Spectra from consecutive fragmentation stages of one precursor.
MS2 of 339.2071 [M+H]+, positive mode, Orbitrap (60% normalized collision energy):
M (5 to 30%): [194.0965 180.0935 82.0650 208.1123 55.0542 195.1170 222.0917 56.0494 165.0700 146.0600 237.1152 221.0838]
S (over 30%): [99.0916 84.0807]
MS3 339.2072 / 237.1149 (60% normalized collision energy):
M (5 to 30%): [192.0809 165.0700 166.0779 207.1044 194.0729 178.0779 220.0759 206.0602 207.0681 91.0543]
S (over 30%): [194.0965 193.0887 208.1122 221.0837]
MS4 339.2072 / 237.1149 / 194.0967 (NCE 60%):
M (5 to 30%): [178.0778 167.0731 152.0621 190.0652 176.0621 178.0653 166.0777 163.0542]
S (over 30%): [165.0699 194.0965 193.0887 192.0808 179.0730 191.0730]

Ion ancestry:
C21H27N2O2+, minus C5H12NO gives C16H15NO+, minus C2H3O gives C14H12N+
FORMULA: C21H26N2O2
SMILES: Cc1cccc(C(O)(C(=O)NN2CCCCC2)c2cccc(C)c2)c1
